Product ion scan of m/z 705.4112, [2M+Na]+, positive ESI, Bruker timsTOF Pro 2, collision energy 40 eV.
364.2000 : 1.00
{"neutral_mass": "341.2103", "formula": "C20H27N3O2"}
